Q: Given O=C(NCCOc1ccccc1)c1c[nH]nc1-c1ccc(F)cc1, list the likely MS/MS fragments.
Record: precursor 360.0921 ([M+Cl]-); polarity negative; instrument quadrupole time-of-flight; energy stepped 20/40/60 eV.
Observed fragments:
93.0340:47[C6H5O-] 172.0451:126[C10H5FN2-] 186.0465:510 187.0681:57 199.0557:59 200.0625:638 230.0729:756 231.0806:43 324.1156:999[C18H15FN3O2-] 325.0224:40 325.1263:50[C18H16FN3O2-]
